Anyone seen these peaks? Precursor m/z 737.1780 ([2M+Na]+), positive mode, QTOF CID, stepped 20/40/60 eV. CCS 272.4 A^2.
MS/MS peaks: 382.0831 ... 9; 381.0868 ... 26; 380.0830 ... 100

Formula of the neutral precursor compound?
C21H15N3OS
What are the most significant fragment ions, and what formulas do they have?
380.0830 C21H15N3NaOS+
